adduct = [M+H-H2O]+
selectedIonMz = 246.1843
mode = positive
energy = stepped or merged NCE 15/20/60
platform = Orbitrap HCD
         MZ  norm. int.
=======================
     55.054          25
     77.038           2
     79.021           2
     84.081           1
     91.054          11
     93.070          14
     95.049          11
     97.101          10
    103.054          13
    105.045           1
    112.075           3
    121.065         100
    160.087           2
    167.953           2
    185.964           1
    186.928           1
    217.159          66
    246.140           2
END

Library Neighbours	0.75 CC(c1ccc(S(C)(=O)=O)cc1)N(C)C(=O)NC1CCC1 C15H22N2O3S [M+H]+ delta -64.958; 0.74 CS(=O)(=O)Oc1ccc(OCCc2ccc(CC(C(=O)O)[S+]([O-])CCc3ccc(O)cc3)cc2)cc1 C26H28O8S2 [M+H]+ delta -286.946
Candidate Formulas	C11H26ClN5 (-0.3 ppm), C9H22FN7O (+2.3 ppm), C16H25NO2 (-3.6 ppm)
Formula	C16H25NO2
Precursor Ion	C16H24NO+
Rdbe	5
Name	Emixustat
Smiles	NCCC(O)c1cccc(OCC2CCCCC2)c1
